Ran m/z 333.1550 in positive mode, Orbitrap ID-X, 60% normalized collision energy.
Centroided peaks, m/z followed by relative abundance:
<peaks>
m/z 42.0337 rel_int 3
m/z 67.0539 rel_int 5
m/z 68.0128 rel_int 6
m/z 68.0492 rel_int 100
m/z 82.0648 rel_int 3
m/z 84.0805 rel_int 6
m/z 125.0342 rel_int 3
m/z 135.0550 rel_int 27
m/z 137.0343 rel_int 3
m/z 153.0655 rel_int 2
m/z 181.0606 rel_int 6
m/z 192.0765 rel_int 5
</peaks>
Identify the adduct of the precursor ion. [M+H]+. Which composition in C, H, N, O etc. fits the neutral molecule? C16H20N4O4. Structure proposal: O=C(c1cc(=O)[nH]c(C2CC2)n1)N1CCC(N2CCOC2=O)CC1.
